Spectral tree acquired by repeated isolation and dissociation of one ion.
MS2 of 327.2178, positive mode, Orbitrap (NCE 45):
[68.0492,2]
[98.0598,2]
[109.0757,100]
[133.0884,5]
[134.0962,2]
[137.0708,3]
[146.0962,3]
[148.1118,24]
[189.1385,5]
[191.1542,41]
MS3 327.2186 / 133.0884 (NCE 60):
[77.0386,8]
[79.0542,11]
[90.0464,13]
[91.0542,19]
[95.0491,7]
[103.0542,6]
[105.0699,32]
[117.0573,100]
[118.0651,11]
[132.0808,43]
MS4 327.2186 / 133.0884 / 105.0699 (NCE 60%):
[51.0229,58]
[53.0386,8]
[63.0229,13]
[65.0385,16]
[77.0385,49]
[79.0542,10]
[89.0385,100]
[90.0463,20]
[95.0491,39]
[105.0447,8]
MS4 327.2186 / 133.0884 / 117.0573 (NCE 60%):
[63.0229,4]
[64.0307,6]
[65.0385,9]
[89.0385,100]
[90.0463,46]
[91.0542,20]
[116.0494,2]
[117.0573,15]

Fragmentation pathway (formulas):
C19H27N4O+, minus C10H16N3O gives C9H11N+, minus CH2N gives C8H9+
C19H27N4O+, minus C10H16N3O gives C9H11N+, minus CH4 gives C8H7N+
ADDUCT: [M+H]+
FORMULA: C19H26N4O
SMILES: Cc1cccc(N2CCN(C(=O)Cc3c(C)n[nH]c3C)CC2)c1C
